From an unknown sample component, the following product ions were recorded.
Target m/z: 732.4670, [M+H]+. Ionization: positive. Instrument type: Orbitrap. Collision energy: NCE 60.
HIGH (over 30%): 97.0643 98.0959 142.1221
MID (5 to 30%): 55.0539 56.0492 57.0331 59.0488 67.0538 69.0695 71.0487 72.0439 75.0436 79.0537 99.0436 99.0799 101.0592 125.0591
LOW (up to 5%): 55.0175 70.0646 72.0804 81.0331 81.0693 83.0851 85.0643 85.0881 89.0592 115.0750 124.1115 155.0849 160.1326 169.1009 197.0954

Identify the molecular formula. C41H65NO10. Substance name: Spinosyn A. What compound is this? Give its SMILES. CCC1CCCC(OC2CCC(N(C)C)C(C)O2)C(C)C(=O)C2=CC3C(C=CC4CC(OC5OC(C)C(OC)C(OC)C5OC)CC43)C2CC(=O)O1.
